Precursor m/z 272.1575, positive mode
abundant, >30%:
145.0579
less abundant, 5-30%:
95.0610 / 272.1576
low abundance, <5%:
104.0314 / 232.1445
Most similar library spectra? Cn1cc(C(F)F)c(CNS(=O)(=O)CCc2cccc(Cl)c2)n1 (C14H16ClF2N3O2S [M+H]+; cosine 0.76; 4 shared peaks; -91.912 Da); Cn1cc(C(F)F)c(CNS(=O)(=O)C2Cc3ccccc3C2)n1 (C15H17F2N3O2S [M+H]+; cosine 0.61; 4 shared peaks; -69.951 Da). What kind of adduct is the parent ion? [M+H]+. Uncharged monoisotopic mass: 271.1496. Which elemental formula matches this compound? C13H19F2N3O. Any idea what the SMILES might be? Cn1cc(CNC2CC3OCCCC23)c(C(F)F)n1. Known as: N-{[3-(difluoromethyl)-1-methyl-1H-pyrazol-4-yl]methyl}-2-oxabicyclo[4.2.0]octan-7-amine. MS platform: Bruker timsTOF Pro 2. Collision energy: stepped 20/40/60 eV. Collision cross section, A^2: 156.7.
